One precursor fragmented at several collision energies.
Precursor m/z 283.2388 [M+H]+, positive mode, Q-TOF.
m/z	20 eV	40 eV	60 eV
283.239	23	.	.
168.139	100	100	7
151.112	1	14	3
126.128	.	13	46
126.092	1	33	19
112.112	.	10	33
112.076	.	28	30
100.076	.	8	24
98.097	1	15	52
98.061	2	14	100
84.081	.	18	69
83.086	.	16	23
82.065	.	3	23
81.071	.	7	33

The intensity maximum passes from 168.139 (C10H18NO+) at low energy to 98.061 (C5H8NO+) at high energy.
{"fragments": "168.139 C10H18NO+, 151.112 C10H15O+, 126.128 C8H16N+, 126.092 C7H12NO+, 112.112 C7H14N+, 112.076 C6H10NO+, 100.076 C5H10NO+, 98.097 C6H12N+", "formula": "C16H30N2O2", "smiles": "COC1CCN(C(=O)N2CCCC2CC(C)(C)C)CC1"}
